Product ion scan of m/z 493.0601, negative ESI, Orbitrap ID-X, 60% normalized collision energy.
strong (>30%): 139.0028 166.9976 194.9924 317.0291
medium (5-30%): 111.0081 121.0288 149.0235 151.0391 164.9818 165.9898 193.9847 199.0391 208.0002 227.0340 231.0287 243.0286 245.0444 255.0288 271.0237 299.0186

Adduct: [M-H]-
Candidate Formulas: C27H21ClFO2PS (+0.3 ppm), C19H25ClFN2O4PS2 (+1.6 ppm), C18H21ClF5O6P (-2.2 ppm), C11H15F5N10O3S2 (-3.3 ppm), C21H18O14 (-4.6 ppm); 292 CHNOPSFCl formulas within 5 ppm
Formula: C21H18O14
Class: Phenylpropanoids and polyketides > Flavonoids
Name: Hibifolin
Smiles: O=C(O)C1OC(Oc2c(O)cc(O)c3c(=O)c(O)c(-c4ccc(O)c(O)c4)oc23)C(O)C(O)C1O
Main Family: Malvaceae
